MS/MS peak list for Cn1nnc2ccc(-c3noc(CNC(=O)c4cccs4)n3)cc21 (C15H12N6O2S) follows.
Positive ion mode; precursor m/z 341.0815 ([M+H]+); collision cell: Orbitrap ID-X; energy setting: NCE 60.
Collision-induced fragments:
95.0491:2 104.0493:7 110.9898:19 131.0603:6 159.0665:100 174.0775:3 175.0615:7
